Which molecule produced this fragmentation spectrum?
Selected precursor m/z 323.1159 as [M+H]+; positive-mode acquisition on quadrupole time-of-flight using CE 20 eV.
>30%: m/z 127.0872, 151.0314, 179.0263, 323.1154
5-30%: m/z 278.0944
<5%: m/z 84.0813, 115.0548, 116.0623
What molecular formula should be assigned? C16H19ClN2O3. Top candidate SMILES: NC(=O)C1(O)CCCN(C(=O)C2(c3cccc(Cl)c3)CC2)C1.
